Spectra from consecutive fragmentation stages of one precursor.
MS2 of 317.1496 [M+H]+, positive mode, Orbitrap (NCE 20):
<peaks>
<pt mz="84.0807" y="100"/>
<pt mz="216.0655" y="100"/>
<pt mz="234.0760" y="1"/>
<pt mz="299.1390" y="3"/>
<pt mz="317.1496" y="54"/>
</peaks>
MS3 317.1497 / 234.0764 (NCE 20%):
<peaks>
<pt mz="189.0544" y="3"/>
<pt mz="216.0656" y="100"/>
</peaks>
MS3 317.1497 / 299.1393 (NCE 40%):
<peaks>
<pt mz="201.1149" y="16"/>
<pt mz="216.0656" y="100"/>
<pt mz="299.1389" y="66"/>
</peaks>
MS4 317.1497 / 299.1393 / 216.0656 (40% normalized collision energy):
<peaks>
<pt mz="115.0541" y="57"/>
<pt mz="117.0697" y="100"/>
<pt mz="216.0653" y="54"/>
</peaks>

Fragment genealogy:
C17H21N2O4+, minus H2O gives C17H19N2O3+, minus C5H9N gives C12H10NO3+
FORMULA: C17H20N2O4
SMILES: O=C1CC(Cc2ccc(C(=O)N3CCCC3CO)cc2)C(=O)N1
